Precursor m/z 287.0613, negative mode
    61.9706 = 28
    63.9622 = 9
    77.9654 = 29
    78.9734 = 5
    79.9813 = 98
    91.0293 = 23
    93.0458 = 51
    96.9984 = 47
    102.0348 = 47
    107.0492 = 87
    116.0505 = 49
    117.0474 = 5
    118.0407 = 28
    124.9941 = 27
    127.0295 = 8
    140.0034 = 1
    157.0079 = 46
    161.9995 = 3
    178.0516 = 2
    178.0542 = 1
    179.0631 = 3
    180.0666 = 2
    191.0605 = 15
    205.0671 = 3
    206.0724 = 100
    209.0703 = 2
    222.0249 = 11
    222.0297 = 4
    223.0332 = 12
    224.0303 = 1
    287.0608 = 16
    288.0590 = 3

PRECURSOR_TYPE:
[M-H]-
Which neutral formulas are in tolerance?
C13H12N4O2S (+1.7 ppm), C9H17FO7S (+2.3 ppm), C8H12F4N4OS (+6.2 ppm), C9H18ClFN2O3S (-8.7 ppm), C12H17Cl2F3 (+9.2 ppm); 48 CHNOPSFCl formulas within 10 ppm
What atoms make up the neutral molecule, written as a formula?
C13H12N4O2S
Assigned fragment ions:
206.0724 C13H8N3-, 93.0458 C5H5N2-, 79.9813 H2NO2S-
How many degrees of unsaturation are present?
10
Structure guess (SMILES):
NS(=O)(=O)c1cccnc1NCc1ccc(C#N)cc1
Which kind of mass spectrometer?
Bruker timsTOF Pro 2
Energy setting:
40 eV
Collision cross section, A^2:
166.1
